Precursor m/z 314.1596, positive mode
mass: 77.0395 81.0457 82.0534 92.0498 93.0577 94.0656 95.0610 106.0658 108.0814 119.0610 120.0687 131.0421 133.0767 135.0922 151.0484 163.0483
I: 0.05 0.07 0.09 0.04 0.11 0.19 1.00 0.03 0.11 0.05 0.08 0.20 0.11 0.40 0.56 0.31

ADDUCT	[M+H]+
CANDIDATE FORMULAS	C10H24ClN5O4 (+2.0 ppm), C14H18F3N5 (+2.9 ppm), C13H23ClF3N3 (-3.0 ppm), C19H23NOS (+7.3 ppm), C9H21F2N7OS (+8.6 ppm); 24 CHNOPSFCl formulas within 10 ppm
FORMULA	C14H18F3N5
PRECURSOR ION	C14H19F3N5+
SMILES	c1(C2CCCN2Cc2nccn2CC(F)(F)F)cnn(C)c1
INSTRUMENT	Bruker timsTOF Pro 2
COLLISION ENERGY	60 eV
CCS	166.3
